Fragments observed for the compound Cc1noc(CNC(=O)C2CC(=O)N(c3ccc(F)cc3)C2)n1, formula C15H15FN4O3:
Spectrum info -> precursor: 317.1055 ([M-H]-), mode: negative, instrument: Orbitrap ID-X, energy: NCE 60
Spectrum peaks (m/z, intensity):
strong (>30%): 41.9980 82.0292
medium (5-30%): 71.0245 97.0401 98.0241 109.0401 110.0240 110.0405
